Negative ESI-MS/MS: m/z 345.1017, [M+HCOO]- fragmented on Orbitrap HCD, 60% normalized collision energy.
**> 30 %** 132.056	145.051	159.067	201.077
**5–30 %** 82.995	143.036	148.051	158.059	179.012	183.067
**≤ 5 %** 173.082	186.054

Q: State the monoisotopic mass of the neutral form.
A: 300.1045
Q: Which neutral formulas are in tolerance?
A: C8H13FN10S (+1.9 ppm), C11H21FO6S (-2.6 ppm), C15H16N4OS (-3.3 ppm), C16H22Cl2O (-4.2 ppm); 21 CHNOPSFCl formulas within 5 ppm
Q: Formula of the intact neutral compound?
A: C15H16N4OS
Q: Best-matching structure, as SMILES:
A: n1cnc(NCC(C)(O)Cc2ccsc2)c2ccncc12
